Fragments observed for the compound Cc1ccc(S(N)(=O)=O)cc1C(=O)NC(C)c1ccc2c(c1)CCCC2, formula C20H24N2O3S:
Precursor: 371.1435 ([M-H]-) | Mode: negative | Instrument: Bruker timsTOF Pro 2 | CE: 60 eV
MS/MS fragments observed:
170.0280,"3"
106.0660,"2"
79.9818,"100"
63.9637,"8"
61.9709,"13"
